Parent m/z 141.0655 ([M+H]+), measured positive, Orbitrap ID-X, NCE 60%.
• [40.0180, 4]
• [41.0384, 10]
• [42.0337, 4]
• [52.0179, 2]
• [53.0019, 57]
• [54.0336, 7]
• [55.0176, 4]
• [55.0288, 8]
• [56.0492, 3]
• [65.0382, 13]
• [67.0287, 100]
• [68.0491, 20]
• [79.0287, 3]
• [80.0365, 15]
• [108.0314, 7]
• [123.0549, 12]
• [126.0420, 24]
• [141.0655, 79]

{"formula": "C6H8N2O2", "smiles": "OC(=O)c1cc(CC)[nH]n1"}
